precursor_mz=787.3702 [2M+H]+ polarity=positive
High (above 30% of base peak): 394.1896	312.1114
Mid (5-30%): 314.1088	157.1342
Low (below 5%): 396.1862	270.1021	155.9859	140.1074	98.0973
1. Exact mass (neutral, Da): 393.1819
2. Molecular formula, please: C20H28ClN3O3
3. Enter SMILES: CC(=O)N1CCC(CNC(=O)c2cnc(OC3CCCCC3)c(Cl)c2)CC1
4. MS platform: Bruker timsTOF Pro 2
5. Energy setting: stepped 20/40/60 eV
6. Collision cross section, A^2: 277.7
